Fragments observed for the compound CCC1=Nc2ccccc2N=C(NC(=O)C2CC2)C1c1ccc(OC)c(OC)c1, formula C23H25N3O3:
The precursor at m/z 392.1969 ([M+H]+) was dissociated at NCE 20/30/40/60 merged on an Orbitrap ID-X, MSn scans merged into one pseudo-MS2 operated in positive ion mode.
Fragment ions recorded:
m/z | height
69.0332 | 58
82.0650 | 33
92.0494 | 6
119.0602 | 9
131.0603 | 17
132.0681 | 45
147.0916 | 100
245.0954 | 39
307.1443 | 7
308.1394 | 7
324.1711 | 31
392.1973 | 31
